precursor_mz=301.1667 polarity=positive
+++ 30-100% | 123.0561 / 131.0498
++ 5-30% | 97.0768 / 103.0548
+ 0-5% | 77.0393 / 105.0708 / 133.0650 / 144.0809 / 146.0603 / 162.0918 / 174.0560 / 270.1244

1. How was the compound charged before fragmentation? [M+H]+
2. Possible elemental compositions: C11H23F3N4S (-0.4 ppm), C8H22ClFN8O (+1.7 ppm), C16H20N4O2 (+2.7 ppm); 25 CHNOPSFCl formulas within 10 ppm
3. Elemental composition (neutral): C16H20N4O2
4. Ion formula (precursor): C16H21N4O2+
5. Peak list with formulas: 270.1244 C15H16N3O2+, 131.0498 C9H7O+, 123.0561 C6H7N2O+, 105.0708 C8H9+, 103.0548 C8H7+, 97.0768 C5H9N2+, 77.0393 C6H5+
6. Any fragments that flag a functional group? 77.0393 = phenyl
7. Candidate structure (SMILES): CNC(=O)c1cccc(CCNC(=O)c2cn(C)nc2C)c1
8. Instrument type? Bruker timsTOF Pro 2
9. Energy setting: 40 eV
10. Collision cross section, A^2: 166.7
